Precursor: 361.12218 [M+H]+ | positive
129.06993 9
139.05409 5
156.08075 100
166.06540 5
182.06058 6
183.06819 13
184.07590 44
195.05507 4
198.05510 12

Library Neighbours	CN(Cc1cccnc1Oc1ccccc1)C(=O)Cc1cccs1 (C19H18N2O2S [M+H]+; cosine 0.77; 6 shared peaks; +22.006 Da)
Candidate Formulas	C11H20N8O2S2 (-0.4 ppm), C13H23F3N2O2S2 (-1.1 ppm), C18H20N2O4S (+1.5 ppm), C15H24ClF3O2S (+3.2 ppm), C12H23Cl2FN4O3 (+4.9 ppm); 52 CHNOPSFCl formulas within 5 ppm
Formula	C18H20N2O4S
Precursor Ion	C18H21N2O4S+
Fragments	198.05510 C12H8NO2+, 184.07590 C12H10NO+, 182.06058 C12H8NO+, 166.06540 C12H8N+, 156.08075 C11H10N+
Rdbe	10
Smiles	COc1cc2c(cc1NS(=O)(=O)N1CCCCC1)oc1ccccc12
Instrument	Orbitrap ID-X
Collision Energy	NCE 60%
